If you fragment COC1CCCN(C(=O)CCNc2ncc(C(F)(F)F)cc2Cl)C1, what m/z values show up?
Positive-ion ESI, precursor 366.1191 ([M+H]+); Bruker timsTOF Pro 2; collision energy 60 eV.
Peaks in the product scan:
84.081 | 138
146.022 | 58
173.033 | 36
179.983 | 126
181.998 | 44
197.009 | 29
209.009 | 999
